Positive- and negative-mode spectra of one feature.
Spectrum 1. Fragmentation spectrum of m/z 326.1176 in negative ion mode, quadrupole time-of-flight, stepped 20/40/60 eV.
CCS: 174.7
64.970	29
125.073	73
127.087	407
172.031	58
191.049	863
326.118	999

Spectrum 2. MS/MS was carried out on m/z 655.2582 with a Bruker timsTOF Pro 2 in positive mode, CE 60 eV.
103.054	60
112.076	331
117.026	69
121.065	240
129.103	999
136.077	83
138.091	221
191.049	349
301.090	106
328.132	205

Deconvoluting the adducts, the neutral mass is 327.1249 from 326.1176 as [M-H]-, 327.1255 from 655.2582 as [2M+H]+.
- Formula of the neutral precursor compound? C14H21N3O4S
- Main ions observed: from the [2M+H]+ precursor, 328.132 C14H22N3O4S+; 138.091 C8H12NO+; 129.103 C6H13N2O+; 121.065 C8H9O+; 112.076 C6H10NO+
- Identity: 2-(furan-2-yl)-N-(1-methyl-6-oxopiperidin-3-yl)pyrrolidine-1-sulfonamide
- Can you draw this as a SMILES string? CN1CC(NS(=O)(=O)N2CCCC2c2ccco2)CCC1=O
